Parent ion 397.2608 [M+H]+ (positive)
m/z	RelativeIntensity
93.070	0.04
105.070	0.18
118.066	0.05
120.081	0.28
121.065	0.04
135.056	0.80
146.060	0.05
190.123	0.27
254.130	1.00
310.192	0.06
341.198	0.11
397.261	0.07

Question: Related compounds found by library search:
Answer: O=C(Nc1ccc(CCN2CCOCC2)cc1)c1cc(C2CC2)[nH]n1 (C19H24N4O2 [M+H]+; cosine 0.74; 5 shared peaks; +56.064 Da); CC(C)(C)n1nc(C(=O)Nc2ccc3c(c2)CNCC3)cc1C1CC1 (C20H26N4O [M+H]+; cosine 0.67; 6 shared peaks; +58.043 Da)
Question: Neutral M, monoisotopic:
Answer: 396.2525
Question: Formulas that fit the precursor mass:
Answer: C23H32N4O2 (+2.5 ppm), C19H40O6S (-2.6 ppm), C15H37ClN8S (-3.8 ppm), C19H38ClFN2O3 (-5.0 ppm), C16H37FN6S2 (+7.6 ppm); 44 CHNOPSFCl formulas within 10 ppm
Question: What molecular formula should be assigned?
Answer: C23H32N4O2
Question: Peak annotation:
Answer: 254.130 C15H16N3O+, 190.123 C12H16NO+, 135.056 C7H7N2O+, 120.081 C8H10N+, 105.070 C8H9+
Question: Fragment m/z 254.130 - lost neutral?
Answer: C8H17NO
Question: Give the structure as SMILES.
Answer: CC(C)(C)n1nc(C(=O)NCc2ccccc2CN2CCC(O)C2)cc1C1CC1
Question: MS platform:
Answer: Bruker timsTOF Pro 2
Question: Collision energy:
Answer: 40 eV
Question: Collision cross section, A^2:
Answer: 205.7
